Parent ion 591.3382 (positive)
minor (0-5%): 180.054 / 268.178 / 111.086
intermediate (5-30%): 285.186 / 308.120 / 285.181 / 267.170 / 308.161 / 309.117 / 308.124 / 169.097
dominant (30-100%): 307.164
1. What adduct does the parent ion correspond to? [2M+Na]+
2. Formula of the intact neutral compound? C14H24N2O4
3. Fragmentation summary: 307.164 C14H24N2NaO4+; 267.170 C14H23N2O3+; 169.097 C8H13N2O2+
4. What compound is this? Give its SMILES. CC(C)CC(CNC(=O)C1CCN(C)C(=O)C1)C(=O)O
5. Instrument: Bruker timsTOF Pro 2
6. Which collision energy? stepped 20/40/60 eV
7. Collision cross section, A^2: 236.9
